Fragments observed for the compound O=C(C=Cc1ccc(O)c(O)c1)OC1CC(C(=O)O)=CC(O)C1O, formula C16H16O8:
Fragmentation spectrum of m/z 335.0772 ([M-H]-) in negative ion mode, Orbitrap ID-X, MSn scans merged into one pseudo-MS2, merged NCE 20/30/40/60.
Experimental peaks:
(89.0397 7) [C7H5-] / (93.0344 7) [C6H5O-] / (107.0503 4) [C7H7O-] / (132.0217 7) [C8H4O2-] / (133.0295 16) [C8H5O2-]
(134.0374 21) [C8H6O2-] / (135.0449 100) [C8H7O2-] / (161.0243 22) [C9H5O3-] / (179.0345 49) [C9H7O4-] / (252.0426 6) [C15H8O4-]
(267.0658 6) [C16H11O4-] / (335.0764 23) [C16H15O8-]
